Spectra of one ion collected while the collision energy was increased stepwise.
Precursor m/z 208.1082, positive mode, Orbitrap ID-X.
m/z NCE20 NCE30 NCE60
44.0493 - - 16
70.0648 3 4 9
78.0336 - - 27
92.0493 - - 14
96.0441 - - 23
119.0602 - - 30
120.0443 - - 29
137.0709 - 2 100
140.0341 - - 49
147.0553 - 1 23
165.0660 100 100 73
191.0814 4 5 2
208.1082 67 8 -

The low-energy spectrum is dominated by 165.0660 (C8H9N2O2+), the high-energy spectrum by 137.0709 (C7H9N2O+).
Which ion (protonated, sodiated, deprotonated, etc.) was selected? [M+H]+. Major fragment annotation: 165.0660 C8H9N2O2+, 147.0553 C8H7N2O+, 137.0709 C7H9N2O+, 119.0602 C7H7N2+, 96.0441 C5H6NO+, 78.0336 C5H4N+, 44.0493 C2H6N+. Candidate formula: C10H13N3O2. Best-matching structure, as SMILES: O=C(O)c1ccc(N2CCNCC2)nc1.
